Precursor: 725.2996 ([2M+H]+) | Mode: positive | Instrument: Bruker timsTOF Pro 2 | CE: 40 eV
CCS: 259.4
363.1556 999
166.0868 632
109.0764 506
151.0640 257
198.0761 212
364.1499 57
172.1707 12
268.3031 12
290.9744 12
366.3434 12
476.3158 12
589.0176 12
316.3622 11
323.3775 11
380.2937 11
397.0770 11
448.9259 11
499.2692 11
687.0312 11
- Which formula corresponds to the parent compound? C18H22N2O6
- Fragment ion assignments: 363.1556 C18H23N2O6+, 198.0761 C9H12NO4+, 166.0868 C9H12NO2+, 109.0764 C6H9N2+
- Functional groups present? carboxylic acid, amide, lactam, methoxy, benzene ring, pyrrolidine
- Resolved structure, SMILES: COc1ccc(N2CC(C(=O)N3CCCC3C(=O)O)CC2=O)c(OC)c1
